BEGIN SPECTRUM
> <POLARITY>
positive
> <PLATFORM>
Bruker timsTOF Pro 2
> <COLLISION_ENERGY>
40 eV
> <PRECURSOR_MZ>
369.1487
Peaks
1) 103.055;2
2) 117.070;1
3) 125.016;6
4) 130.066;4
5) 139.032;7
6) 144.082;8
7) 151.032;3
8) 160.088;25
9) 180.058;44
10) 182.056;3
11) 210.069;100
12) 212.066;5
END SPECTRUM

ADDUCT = [M+H]+
NEUTRAL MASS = 368.1404
FORMULA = C20H21ClN4O
GROUPS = tertiary amine; benzene ring; morpholine; aryl chloride
SMILES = Cn1c(CN2CCOC(c3ccccc3Cl)C2)nnc1-c1ccccc1
